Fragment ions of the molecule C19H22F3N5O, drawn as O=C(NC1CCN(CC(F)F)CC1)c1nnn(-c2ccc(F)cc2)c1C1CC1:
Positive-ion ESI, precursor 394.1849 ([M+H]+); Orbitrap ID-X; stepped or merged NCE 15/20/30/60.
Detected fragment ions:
Large (30-100%):
146.0775 [C7H10F2N+] / 148.0931 [C7H12F2N+]
Medium (5-30%):
55.0540 [C4H7+] / 92.0304 [C3H4F2N+] / 94.0460 [C3H6F2N+] / 120.0617 [C5H8F2N+] / 148.0558 / 174.0714 / 176.0871 / 202.0663 / 394.1846 [C19H23F3N5O+]
Small (0-5%):
67.0540 [C5H7+] / 74.0398 [C3H5FN+] / 147.0603 / 162.0712 / 191.0990 [C8H13F2N2O+]
